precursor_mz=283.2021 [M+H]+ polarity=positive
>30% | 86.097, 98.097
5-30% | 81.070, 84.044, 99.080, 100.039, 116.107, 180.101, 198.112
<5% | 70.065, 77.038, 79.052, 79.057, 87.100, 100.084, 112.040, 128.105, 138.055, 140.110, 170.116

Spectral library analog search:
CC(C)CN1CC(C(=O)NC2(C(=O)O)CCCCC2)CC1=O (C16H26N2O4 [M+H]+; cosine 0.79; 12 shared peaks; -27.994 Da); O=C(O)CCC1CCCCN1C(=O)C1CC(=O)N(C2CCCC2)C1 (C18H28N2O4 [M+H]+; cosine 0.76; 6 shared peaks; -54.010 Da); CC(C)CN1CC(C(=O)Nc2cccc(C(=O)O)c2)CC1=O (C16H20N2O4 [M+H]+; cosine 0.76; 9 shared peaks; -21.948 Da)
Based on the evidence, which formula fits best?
C15H26N2O3
Elemental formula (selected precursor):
C15H27N2O3+
Double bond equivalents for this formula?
4
Predicted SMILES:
CC(C)CN1CC(C(=O)N2CCCC(O)C2C)CC1=O
What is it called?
rac-4-[(2R,3R)-3-hydroxy-2-methylpiperidine-1-carbonyl]-1-(2-methylpropyl)pyrrolidin-2-one
Instrument:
Bruker timsTOF Pro 2
Energy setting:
40 eV
CCS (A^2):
171.3
